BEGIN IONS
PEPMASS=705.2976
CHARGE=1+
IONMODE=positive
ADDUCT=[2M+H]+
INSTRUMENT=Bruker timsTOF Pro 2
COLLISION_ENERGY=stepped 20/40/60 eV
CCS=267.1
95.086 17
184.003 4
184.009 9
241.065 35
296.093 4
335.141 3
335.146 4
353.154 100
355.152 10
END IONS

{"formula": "C17H24N2O4S", "smiles": "C=CCNC(=O)c1cccc(S(=O)(=O)NC2CCC(CO)CC2)c1"}
